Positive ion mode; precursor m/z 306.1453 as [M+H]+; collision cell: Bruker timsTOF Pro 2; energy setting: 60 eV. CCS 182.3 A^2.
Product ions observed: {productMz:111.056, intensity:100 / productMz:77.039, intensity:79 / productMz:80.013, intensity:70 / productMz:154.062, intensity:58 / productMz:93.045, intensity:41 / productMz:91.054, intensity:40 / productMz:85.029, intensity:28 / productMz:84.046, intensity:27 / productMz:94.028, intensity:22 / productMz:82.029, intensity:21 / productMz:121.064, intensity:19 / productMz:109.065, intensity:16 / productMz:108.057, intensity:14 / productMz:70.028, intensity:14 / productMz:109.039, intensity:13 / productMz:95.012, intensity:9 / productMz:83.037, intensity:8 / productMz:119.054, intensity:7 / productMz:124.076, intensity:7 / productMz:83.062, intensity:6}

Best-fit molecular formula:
C15H19N3O4
Connectivity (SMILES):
CCc1ccc(C(COC)NC(=O)c2ccc(=O)n(C)n2)o1
